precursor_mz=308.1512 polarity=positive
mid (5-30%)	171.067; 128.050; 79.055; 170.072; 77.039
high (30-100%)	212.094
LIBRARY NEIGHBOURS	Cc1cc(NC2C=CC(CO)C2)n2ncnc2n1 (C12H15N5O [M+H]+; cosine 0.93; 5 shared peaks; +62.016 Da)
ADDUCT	[M+H]+
NEUTRAL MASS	307.1433
FORMULA	C17H17N5O
GROUPS	alcohol; benzene ring; pyrimidine
SMILES	OCC1C=CC(Nc2cc(-c3ccccc3)nc3ncnn23)C1
INSTRUMENT	Bruker timsTOF Pro 2
COLLISION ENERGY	40 eV
CCS	176.0
